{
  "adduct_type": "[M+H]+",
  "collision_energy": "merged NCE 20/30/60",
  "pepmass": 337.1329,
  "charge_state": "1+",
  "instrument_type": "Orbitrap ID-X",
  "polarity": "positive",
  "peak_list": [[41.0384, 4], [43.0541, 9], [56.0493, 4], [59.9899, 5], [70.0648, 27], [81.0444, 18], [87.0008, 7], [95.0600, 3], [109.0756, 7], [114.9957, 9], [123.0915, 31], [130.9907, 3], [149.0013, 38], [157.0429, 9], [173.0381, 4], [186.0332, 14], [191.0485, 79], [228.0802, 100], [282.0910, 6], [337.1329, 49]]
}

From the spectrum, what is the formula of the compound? C15H20N4O3S. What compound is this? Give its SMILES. Cc1cc(OC2CN(S(=O)(=O)c3cn(C(C)C)cn3)C2)ccn1.
